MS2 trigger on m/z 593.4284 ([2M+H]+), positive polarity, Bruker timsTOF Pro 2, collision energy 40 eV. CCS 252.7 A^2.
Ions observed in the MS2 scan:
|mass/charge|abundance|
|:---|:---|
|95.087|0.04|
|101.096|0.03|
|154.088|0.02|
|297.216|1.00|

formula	C16H28N2O3
groups	methoxy; urea; pyrrolidine
smiles	COC1(C)CC(NC(=O)N2CCC3(CCOC3)C2)C1(C)C
